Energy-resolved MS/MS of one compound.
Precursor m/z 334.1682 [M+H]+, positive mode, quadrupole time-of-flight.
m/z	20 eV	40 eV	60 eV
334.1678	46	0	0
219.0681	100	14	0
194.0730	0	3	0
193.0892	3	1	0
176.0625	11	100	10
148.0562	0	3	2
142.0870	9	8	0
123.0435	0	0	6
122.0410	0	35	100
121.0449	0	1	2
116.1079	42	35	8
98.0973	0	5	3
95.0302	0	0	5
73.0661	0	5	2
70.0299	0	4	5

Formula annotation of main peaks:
219.0681 C10H8FN4O+; 176.0625 C9H7FN3+; 116.1079 C6H14NO+
Give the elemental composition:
C16H20FN5O2
Propose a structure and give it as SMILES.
CC1(C)CN(C(=O)NCc2nc(-c3ccc(F)cc3)n[nH]2)CCO1
